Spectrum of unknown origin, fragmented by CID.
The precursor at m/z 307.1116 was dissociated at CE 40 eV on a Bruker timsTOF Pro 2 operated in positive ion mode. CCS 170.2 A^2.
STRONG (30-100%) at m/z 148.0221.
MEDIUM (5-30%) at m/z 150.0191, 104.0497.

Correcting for [M+H]+, the parent compound comes out at 307.1116 - 1.0073 = 306.1043 Da.
formula_candidates=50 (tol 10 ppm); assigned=C15H18N2O3S; error=+1.7 ppm; rdbe=8
The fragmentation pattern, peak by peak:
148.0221 C8H6NS+, loss of C7H13NO3
104.0497 C7H6N+, loss of C8H13NO3S
Annotation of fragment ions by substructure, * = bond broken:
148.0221 *Cc1nc2ccccc2s1
Result: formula C15H18N2O3S, SMILES CC1COCCN1C(=O)COCc1nc2ccccc2s1
